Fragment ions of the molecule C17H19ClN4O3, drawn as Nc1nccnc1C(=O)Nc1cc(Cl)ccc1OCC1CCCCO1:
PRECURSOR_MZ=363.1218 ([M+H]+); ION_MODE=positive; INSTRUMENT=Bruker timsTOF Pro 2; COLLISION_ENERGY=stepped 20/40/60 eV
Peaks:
79.055 <14>(C6H7+)  81.071 <57>(C6H9+)  94.041 <100>(C4H4N3+)  99.081 <64>(C6H11O+)  122.036 <28>
247.039 <19>  265.050 <16>(C11H10ClN4O2+)  363.123 <78>(C17H20ClN4O3+)
